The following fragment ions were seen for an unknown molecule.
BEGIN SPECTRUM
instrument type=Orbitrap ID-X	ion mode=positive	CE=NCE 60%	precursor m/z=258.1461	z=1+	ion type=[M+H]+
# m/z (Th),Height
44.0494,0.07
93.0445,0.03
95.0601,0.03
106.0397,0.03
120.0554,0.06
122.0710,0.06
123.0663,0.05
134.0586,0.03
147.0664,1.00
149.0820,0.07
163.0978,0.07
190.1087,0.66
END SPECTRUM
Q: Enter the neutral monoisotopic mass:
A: 257.1389
Q: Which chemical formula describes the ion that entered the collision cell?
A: C12H16N7+
Q: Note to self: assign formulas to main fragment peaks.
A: 190.1087 C9H12N5+; 147.0664 C7H7N4+; 44.0494 C2H6N+
Q: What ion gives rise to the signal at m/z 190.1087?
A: C9H12N5+
Q: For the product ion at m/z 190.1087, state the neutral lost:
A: C3H4N2
Q: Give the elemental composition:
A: C12H15N7
Q: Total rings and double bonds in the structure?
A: 9
Q: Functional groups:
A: aniline nitrogen, pyrazole, pyrimidine
Q: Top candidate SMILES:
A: Cc1nc(NCCn2cccn2)c2cnn(C)c2n1
